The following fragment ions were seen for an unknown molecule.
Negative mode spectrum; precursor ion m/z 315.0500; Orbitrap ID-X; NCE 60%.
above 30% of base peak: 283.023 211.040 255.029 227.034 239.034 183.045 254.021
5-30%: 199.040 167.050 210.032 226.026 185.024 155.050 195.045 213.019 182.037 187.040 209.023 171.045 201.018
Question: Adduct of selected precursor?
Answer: [M-H]-
Question: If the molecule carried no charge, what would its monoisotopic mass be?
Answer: 316.0583
Question: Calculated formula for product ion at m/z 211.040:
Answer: C13H7O3-
Question: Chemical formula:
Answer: C16H12O7
Question: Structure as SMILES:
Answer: Oc1c(COC)c(O)cc2c1C(=O)c1c(O)cc(O)cc1C2=O
Question: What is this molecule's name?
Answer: 1,3,6,8-tetrahydroxy-2-(methoxymethyl)anthracene-9,10-dione
